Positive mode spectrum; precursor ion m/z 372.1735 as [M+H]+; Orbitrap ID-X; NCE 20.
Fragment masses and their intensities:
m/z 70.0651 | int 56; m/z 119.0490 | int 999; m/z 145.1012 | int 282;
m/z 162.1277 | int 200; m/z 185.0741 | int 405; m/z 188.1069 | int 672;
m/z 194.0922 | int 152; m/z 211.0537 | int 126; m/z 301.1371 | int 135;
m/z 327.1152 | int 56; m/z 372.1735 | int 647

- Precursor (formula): C20H26N3O2S+
- Major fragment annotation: 327.1152 C18H19N2O2S+, 301.1371 C17H21N2OS+, 211.0537 C9H11N2O2S+, 188.1069 C12H14NO+, 185.0741 C8H13N2OS+, 162.1277 C11H16N+, 145.1012 C11H13+, 70.0651 C4H8N+
- NEUTRAL_LOSSES: C2H7N (dimethylamine or ethylamine) to 327.1152
- Class-specific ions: 70.0651 = pyrrolinium (proline/pyrrolidine immonium)
- Based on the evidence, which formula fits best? C20H25N3O2S
- List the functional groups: amide; urea; benzene ring; pyrrolidine; thiophene
- Putative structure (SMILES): CCNC(=O)c1cc(NC(=O)N2CCCC2c2cccc(C)c2)c(C)s1
